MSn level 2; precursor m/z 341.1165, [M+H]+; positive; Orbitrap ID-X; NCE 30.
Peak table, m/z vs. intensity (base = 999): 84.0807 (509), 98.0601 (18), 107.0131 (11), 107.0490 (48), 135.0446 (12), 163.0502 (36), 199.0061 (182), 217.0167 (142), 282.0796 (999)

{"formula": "C15H20N2O5S", "smiles": "C1COc2cccc(S(=O)(=O)N3CCCCC3C(=O)NC)c2O1"}
